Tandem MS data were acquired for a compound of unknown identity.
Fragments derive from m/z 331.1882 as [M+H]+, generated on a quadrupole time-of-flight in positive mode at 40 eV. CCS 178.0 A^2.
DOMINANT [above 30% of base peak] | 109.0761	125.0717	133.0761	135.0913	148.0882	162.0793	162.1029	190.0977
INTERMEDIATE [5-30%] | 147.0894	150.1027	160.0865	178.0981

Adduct [M+H]+ -> M = 331.1882 - 1.0073 = 330.1809 Da
How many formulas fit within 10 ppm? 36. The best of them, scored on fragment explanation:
C16H22N6O2 +1.5 ppm, 96%
C11H23ClN10 +4.1 ppm, 86%
C16H27FN2O2S +9.7 ppm, 87%
Note: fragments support C16H22N6O2 best. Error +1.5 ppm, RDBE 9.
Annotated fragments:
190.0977 C10H12N3O+, loss of C6H11N3O
162.1029 C9H12N3+, loss of C7H11N3O2
148.0882 C8H10N3+, loss of C8H13N3O2
135.0913 C8H11N2+, loss of C8H12N4O2
133.0761 C8H9N2+, loss of C8H14N4O2
125.0717 C6H9N2O+, loss of C10H14N4O
109.0761 C6H9N2+, loss of C10H14N4O2
Substructure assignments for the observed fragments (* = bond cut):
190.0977 *C1CC(=O)N(C)C1c1cnn(C)c1C
125.0717 *Cc1nc(C2CC2)no1
109.0761 *C(*)c1cnn(C)c1C
Output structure Cc1c(C2C(NCc3nc(C4CC4)no3)CC(=O)N2C)cnn1C, formula C16H22N6O2.
